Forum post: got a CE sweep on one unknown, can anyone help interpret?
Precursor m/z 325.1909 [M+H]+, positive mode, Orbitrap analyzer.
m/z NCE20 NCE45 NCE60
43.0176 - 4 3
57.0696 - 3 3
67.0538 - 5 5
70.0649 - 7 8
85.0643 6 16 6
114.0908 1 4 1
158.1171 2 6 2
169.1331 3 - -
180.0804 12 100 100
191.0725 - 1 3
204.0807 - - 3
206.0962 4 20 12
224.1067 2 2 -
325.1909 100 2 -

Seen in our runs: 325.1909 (C20H25N2O2+) tops the low-energy scan, 180.0804 (C13H10N+) tops the high-energy scan.
Q: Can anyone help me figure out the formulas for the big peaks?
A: 206.0962 C15H12N+; 180.0804 C13H10N+; 85.0643 C5H9O+
Q: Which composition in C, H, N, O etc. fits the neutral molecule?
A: C20H24N2O2
Q: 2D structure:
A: c1ccc2c(c1)c1ccccc1n2CC(O)CNCC1CCCO1
Q: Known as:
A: 1-(9H-carbazol-9-yl)-3-[(tetrahydro-2-furanylmethyl)amino]-2-propanol
